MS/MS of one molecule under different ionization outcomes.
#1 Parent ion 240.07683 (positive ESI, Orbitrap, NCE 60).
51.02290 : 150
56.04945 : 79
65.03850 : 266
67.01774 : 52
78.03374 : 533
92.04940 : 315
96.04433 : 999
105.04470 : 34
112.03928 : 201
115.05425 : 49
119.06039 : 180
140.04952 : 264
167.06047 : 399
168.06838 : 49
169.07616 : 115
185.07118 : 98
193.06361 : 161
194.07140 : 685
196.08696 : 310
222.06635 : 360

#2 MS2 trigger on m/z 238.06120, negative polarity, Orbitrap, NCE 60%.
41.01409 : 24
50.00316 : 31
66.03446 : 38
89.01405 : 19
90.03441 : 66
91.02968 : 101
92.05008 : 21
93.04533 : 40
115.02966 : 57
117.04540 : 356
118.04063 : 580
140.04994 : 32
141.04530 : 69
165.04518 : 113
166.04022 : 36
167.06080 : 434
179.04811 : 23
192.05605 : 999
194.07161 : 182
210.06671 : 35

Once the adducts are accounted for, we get 239.0696 from 240.07683 as [M+H]+; 239.0685 from 238.06120 as [M-H]-.
1. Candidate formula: C13H9N3O2
2. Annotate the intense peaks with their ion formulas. from the [M-H]- precursor, 194.07161 C12H8N3-, 192.05605 C12H6N3-, 117.04540 C7H5N2-, 115.02966 C7H3N2-, 90.03441 C6H4N-
3. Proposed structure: O=C(O)c1cccnc1-n1cnc2ccccc21
4. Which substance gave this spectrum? 2-(1H-benzimidazol-1-yl)nicotinic acid
